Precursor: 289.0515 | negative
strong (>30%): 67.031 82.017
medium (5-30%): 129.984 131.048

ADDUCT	[M-H]-
FORMULA	C11H10N6O2S
FRAGMENTS	67.031 C3H3N2-
RDBE	10
GROUPS	sulfonamide; benzene ring; imidazole
SMILES	O=S(=O)(Nc1ncn(-c2ccccc2)n1)c1c[nH]cn1
INSTRUMENT	Bruker timsTOF Pro 2
COLLISION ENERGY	40 eV
CCS	165.8
